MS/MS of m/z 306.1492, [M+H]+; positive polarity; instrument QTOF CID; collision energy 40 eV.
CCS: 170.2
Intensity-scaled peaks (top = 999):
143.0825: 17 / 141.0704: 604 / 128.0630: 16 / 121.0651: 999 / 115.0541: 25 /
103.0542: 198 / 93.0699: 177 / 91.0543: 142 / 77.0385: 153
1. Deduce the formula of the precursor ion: C20H20NO2+
2. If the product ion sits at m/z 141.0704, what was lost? C9H11NO2
3. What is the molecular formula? C20H19NO2
4. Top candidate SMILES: O=C(Cc1cccc2ccccc12)NCCc1ccc(O)cc1
